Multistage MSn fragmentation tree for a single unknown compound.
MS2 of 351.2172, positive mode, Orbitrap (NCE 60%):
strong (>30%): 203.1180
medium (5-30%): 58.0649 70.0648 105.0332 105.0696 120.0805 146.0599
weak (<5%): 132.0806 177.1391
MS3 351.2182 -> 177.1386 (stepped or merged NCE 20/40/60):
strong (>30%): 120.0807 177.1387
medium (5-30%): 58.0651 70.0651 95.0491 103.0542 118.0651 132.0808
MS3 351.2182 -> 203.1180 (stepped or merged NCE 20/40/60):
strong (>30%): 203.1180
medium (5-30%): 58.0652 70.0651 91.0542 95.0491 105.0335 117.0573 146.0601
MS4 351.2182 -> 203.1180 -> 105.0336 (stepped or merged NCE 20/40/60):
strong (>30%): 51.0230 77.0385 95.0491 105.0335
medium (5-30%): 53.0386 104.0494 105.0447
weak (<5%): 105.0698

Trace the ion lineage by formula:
C21H27N4O+ -(C10H10N2O)-> C11H17N2+
C21H27N4O+ -(C9H12N2)-> C12H15N2O+ -(C5H10N2)-> C7H5O+
1. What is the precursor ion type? [M+H]+
2. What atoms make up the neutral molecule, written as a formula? C21H26N4O
3. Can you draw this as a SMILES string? CN1CCN(c2ccc(C(=O)Nc3ccc(C4CC4N)cc3)cc2)CC1
